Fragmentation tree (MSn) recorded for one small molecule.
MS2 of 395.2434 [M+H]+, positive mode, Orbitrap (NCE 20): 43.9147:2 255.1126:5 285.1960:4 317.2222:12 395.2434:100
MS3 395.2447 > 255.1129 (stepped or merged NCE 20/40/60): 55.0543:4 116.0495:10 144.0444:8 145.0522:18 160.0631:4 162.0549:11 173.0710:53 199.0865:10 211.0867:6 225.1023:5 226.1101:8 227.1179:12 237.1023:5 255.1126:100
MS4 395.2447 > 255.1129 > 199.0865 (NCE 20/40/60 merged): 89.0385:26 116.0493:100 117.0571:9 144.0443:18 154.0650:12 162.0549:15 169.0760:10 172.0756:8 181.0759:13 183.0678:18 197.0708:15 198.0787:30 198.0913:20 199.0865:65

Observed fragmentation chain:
C23H31N4O2+ -(C8H16N2)-> C15H15N2O2+ -(C3H4O)-> C12H11N2O+
{"formula": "C23H30N4O2", "smiles": "O=C(C1CCN(c2ccc3cccc(O)c3n2)CC1)N1CCC(N2CCCC2)C1"}
